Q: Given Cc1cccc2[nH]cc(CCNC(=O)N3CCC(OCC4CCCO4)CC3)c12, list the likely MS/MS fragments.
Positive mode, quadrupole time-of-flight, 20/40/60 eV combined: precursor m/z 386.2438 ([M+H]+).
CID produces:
mz_array: [67.0549, 82.0651, 84.0810, 85.0650, 110.0603, 112.0760, 128.0708, 131.0802, 143.0733, 146.0968, 157.0885, 158.0968, 168.1390, 186.1493, 187.1232, 201.1026, 212.1281, 284.1761, 386.2445]
intensity_array: [10, 4, 67, 18, 26, 7, 4, 4, 23, 8, 2, 100, 3, 66, 11, 21, 8, 33, 95]
Ion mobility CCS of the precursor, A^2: 187.5
